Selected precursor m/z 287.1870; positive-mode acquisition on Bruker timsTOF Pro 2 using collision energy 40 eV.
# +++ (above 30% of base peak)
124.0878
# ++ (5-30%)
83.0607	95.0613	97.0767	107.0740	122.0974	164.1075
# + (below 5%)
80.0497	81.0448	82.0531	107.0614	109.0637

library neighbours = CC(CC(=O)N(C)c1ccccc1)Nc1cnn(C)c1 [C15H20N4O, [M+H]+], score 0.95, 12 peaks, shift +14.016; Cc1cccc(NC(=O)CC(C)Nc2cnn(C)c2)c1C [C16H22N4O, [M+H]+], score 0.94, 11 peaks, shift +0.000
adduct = [M+H]+
neutral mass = 286.1794
formula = C16H22N4O
smiles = Cc1ccc(NC(=O)CC(C)Nc2cnn(C)c2)c(C)c1
